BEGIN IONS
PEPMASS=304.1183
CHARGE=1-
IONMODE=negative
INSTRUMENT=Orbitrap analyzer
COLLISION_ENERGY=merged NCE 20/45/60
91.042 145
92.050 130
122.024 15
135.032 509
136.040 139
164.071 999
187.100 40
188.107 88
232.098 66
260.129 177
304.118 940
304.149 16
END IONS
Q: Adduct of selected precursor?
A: [M-H]-
Q: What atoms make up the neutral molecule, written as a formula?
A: C16H19NO5
Q: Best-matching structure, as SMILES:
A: CCOC(=O)c1ccc(NC(=O)C2CCC(C(=O)O)C2)cc1
